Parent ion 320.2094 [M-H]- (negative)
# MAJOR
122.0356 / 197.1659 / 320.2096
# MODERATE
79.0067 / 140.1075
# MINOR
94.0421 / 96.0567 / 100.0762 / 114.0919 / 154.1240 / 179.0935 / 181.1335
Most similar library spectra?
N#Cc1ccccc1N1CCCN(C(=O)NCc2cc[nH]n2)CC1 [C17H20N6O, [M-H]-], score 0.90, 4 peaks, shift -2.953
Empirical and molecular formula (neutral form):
C16H27N5O2
Which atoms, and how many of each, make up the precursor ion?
C16H26N5O2-
Peak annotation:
197.1659 C11H21N2O-; 140.1075 C8H14NO-; 122.0356 C5H4N3O-
Deduced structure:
O=C(Cc1cnnn1C)N1C(C)CN(C(=O)C(C)(C)C)CC1C
Which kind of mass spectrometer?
Bruker timsTOF Pro 2
Energy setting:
stepped 20/40/60 eV
CCS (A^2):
185.8
